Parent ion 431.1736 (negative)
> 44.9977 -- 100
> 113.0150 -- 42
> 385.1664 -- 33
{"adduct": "[M+HCOO]-", "formula": "C20H23FN4O3", "fragments": "385.1664 C20H22FN4O3-, 113.0150 C7HN2-", "smiles": "COc1cccc(NC(=O)N2CC3CCCC3(COc3ncc(F)cn3)C2)c1", "instrument": "Orbitrap ID-X", "collision_energy": "20% (normalized)"}
